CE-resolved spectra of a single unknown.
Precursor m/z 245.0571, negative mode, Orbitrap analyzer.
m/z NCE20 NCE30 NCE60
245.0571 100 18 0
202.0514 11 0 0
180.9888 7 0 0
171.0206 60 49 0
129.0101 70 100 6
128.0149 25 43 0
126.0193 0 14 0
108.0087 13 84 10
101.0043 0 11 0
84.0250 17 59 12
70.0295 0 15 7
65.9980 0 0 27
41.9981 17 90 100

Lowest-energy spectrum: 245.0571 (C9H10FN2O5-) on top. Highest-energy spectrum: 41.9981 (CNO-) on top.
1. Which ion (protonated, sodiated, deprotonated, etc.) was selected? [M-H]-
2. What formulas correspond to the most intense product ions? 202.0514 C8H9FNO4-, 171.0206 C6H4FN2O3-, 129.0101 C4H2FN2O2-, 128.0149 C5H3FNO2-, 108.0087 C5H2NO2-, 41.9981 CNO-
3. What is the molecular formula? C9H11FN2O5
4. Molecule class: 5-deoxyribonucleosides
5. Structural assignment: CC1OC(n2cc(F)c(=O)[nH]c2=O)C(O)C1O
6. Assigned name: doxifluridine
